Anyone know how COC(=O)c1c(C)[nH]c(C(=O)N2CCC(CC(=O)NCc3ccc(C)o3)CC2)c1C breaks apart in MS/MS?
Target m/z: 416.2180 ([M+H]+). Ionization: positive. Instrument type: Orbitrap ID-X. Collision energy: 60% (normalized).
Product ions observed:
82.065 <8.2>
95.049 <100.0>
126.091 <31.0>
143.118 <4.1>
180.065 <2.8>
